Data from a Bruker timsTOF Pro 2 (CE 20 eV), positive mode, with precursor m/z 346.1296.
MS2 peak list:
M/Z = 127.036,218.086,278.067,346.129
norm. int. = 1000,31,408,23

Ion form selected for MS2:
[M+H]+
Calc. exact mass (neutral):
345.1210
Formula, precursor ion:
C16H22F2NO3S+
Which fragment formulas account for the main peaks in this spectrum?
278.067 C11H14F2NO3S+, 218.086 C9H16NO3S+, 127.036 C7H5F2+
m/z 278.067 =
C11H14F2NO3S+
Neutral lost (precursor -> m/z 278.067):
C5H8
Molecular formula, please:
C16H21F2NO3S
Unsaturation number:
6
Groups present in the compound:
amide; sulfone; benzene ring; aryl fluoride
Can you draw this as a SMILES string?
CC(C(=O)N(Cc1c(F)cccc1F)C1CCCC1)S(C)(=O)=O
What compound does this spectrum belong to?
N-cyclopentyl-N-[(2,6-difluorophenyl)methyl]-2-methanesulfonylpropanamide
